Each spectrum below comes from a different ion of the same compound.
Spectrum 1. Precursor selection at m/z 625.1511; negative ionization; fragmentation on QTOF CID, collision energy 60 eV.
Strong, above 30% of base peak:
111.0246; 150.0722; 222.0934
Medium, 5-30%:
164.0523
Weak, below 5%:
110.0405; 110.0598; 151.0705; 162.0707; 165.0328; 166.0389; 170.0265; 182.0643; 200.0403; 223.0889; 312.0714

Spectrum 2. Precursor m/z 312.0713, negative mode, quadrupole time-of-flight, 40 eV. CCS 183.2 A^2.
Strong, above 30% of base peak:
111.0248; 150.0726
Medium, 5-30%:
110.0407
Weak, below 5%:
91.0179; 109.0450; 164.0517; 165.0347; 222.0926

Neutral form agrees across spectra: 313.0792 from 625.1511 as [2M-H]-; 313.0786 from 312.0713 as [M-H]-.
Formula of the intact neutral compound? C14H16FNO4S
Peak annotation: from the [2M-H]- precursor, 222.0934 C12H13FNO2-; 150.0722 C9H9FN-; 111.0246 C6H4FO-
Give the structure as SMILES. S1CCC(NC(=O)C(C)Oc2cccc(F)c2)(C(=O)O)C1
